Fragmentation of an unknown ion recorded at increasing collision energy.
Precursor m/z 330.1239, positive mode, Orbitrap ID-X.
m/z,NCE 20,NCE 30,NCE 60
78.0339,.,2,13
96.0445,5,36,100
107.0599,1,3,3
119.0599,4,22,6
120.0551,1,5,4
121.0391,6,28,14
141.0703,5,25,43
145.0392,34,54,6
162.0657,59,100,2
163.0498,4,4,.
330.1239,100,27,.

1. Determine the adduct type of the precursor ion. [M+H]+
2. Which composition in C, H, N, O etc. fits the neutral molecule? C20H15N3O2
3. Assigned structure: O=C(Cc1cccc2ccccc12)Nc1cc(-c2ccccn2)no1
4. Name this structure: 2-(NAPHTHALEN-1-YL)-N-[3-(PYRIDIN-2-YL)-1,2-OXAZOL-5-YL]ACETAMIDE
